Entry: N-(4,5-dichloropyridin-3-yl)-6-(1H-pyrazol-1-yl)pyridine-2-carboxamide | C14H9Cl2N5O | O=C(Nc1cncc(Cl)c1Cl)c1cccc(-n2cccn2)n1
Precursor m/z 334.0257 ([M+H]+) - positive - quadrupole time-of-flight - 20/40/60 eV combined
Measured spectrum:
(90.0341 | 0.12) <C6H4N+>
(117.0452 | 0.62)
(143.0484 | 0.05)
(144.0564 | 1.00) <C8H6N3+>
(172.0513 | 0.29) <C9H6N3O+>
(298.0497 | 0.34) <C14H9ClN5O+>
(334.0265 | 0.14) <C14H10Cl2N5O+>
CCS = 172.9
